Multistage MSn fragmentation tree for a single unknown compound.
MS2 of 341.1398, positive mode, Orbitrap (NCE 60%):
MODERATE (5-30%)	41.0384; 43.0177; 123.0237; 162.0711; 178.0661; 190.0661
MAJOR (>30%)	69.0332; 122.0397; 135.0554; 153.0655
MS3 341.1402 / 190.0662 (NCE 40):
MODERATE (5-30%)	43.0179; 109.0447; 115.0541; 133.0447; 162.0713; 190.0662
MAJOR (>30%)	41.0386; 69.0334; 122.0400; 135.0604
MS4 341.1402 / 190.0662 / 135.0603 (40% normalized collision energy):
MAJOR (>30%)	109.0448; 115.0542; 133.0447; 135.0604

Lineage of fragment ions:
C18H18FN4O2+, minus C7H9N3O gives C11H9FNO+, minus C2HNO gives C9H8F+
1. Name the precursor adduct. [M+H]+
2. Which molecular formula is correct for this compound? C18H17FN4O2
3. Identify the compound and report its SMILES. c1(-c2ccc(F)cc2)nc(CCNC(=O)c2n[nH]c3c2CCC3)co1
